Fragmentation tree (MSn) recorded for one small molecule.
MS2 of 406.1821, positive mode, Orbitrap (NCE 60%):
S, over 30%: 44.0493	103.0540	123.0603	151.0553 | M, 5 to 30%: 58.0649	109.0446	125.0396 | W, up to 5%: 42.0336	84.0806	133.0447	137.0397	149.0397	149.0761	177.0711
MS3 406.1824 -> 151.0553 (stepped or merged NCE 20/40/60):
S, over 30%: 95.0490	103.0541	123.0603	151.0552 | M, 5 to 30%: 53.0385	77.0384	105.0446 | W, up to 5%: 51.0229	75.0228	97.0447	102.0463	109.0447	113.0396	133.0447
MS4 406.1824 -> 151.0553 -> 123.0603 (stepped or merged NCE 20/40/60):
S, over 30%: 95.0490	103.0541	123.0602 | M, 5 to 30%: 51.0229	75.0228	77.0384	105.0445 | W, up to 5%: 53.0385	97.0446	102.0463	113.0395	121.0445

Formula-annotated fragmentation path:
C22H26F2NO4+ -(C13H18FNO3)-> C9H8FO+ -(CO)-> C8H8F+
Question: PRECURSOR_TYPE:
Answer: [M+H]+
Question: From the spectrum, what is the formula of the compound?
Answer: C22H25F2NO4
Question: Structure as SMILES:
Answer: OC(CNCC(O)C1CCc2cc(F)ccc2O1)C1CCc2cc(F)ccc2O1
Question: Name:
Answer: Levonebivolol
